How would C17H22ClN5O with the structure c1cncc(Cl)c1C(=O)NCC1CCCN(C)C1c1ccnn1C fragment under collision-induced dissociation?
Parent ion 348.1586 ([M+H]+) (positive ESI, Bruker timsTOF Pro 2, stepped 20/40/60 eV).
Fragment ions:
mz = [95.0608, 110.0970, 111.9954, 139.9905, 161.1084, 192.1504, 317.1163, 348.1586];
int = [12, 33, 20, 43, 23, 26, 100, 53];
label = ["C5H7N2+", "C7H12N+", "C5H3ClN+", "C6H3ClNO+", "", "C11H18N3+", "C16H18ClN4O+", "C17H23ClN5O+"]
